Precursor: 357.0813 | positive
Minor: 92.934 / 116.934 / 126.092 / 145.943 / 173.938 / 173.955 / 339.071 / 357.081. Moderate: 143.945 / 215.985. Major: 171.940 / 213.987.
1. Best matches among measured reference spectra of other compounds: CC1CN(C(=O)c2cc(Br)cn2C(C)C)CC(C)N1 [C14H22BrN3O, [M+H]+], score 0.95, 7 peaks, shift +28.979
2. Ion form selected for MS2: [M+H]+
3. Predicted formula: C15H21BrN2O3
4. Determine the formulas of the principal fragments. 213.987 C8H9BrNO+, 171.940 C5H3BrNO+, 143.945 C4H3BrN+
5. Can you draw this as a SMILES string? CC(C)n1cc(Br)cc1C(=O)N(CC(C)C(=O)O)C1CC1
6. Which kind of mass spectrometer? Bruker timsTOF Pro 2
7. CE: 20/40/60 eV combined
8. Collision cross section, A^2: 174.7
